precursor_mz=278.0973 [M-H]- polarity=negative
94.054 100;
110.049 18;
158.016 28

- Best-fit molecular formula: C13H17N3O2S
- Any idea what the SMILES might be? Cc1cccc(N(C)S(=O)(=O)c2c(C)n[nH]c2C)c1
- Common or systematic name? N,3,5-trimethyl-N-(3-methylphenyl)-1H-pyrazole-4-sulfonamide
- Instrument: Bruker timsTOF Pro 2
- Collision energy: 40 eV
- CCS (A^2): 160.6
